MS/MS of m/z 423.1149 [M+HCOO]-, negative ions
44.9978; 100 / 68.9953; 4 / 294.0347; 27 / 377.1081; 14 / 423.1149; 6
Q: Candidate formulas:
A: C17H16F6N2O (0.0 ppm), C10H19FN10OS2 (-0.5 ppm), C17H22N4O2S2 (-4.6 ppm); 69 CHNOPSFCl formulas within 5 ppm
Q: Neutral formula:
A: C17H16F6N2O
Q: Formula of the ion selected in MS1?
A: C18H17F6N2O3-
Q: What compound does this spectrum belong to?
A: mefloquine
Q: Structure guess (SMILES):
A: FC(F)(F)c1cc(C(O)C2CCCCN2)c2cccc(C(F)(F)F)c2n1
Q: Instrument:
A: Orbitrap ID-X
Q: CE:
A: stepped or merged NCE 15/20/60
